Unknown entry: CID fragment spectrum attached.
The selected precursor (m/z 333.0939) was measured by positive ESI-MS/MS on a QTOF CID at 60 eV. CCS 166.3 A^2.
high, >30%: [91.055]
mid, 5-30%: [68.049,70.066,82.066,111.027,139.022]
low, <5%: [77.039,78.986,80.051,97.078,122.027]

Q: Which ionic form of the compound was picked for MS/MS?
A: [M+H]+
Q: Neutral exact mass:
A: 332.0864
Q: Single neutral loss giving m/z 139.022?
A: C6H14N2O3S
Q: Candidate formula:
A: C13H20N2O4S2
Q: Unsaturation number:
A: 5
Q: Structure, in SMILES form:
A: Cc1ccc(S(=O)(=O)N(CCNS(C)(=O)=O)C2CC2)cc1
